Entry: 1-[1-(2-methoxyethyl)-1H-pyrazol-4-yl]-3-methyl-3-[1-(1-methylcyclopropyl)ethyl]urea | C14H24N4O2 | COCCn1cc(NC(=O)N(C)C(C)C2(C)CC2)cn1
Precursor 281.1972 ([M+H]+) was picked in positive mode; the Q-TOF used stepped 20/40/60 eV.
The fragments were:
# >30%
114.1279 [C7H16N+] / 136.0510 [C6H6N3O+] / 168.0771 [C7H10N3O2+] / 199.1193 [C8H15N4O2+] / 281.1977 [C14H25N4O2+]
# 5-30%
81.0448 [C4H5N2+] / 83.0856 [C6H11+] / 109.0399 [C5H5N2O+]
# <5%
85.0886 [C5H11N+] / 93.0449 [C5H5N2+] / 108.0562 [C5H6N3+] / 110.0350 [C4H4N3O+]
